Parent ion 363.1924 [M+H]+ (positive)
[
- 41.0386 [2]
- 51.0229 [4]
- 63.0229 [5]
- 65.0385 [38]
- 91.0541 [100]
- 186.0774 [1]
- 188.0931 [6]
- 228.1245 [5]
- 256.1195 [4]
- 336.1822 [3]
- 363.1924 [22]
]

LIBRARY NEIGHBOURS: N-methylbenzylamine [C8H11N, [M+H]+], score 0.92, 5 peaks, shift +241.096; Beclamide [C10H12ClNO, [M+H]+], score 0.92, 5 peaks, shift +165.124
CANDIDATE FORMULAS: C20H22N6O (-1.1 ppm), C12H24ClFN10 (-1.9 ppm), C14H27ClN6O3 (+5.0 ppm); 29 CHNOPSFCl formulas within 5 ppm
FORMULA: C20H22N6O
DIAGNOSTIC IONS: 91.0541 = benzyl/tropylium
RDBE: 13
SMILES: O=C1CC(CNc2ncnc3c2ncn3C2CC2)CN1Cc1ccccc1
INSTRUMENT: Orbitrap ID-X, MSn scans merged into one pseudo-MS2
COLLISION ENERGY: stepped or merged NCE 20/40/45/60
